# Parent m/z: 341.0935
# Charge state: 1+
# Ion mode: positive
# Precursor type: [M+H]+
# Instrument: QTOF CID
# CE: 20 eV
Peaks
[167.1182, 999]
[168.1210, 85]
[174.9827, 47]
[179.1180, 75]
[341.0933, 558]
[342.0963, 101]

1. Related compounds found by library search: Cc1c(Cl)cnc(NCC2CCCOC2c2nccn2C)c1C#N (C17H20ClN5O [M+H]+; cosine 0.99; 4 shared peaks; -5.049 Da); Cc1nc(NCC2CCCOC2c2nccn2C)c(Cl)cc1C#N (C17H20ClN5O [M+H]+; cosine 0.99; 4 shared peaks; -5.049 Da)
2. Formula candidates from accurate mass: C8H17ClF4N6S (+0.6 ppm), C15H18Cl2N4O (+1.3 ppm), C7H19Cl2FN6O4 (+9.8 ppm); 100 CHNOPSFCl formulas within 10 ppm
3. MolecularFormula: C15H18Cl2N4O
4. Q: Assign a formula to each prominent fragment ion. 179.1180 C10H15N2O+; 174.9827 C6H5Cl2N2+; 167.1182 C9H15N2O+
5. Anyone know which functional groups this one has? pyridine, imidazole, aryl chloride
6. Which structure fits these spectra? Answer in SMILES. CCn1ccnc1C1OCCC1CNc1ncc(Cl)cc1Cl
